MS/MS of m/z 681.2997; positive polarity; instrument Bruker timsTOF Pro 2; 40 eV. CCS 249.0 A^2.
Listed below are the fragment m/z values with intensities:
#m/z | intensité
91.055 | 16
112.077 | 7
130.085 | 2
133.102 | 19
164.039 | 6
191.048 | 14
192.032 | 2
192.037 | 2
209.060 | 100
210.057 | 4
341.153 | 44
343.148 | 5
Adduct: [2M+H]+
Formula: C16H24N2O4S
Smiles: CCCC(NS(=O)(=O)N1CCC(C(=O)O)CC1)c1ccccc1
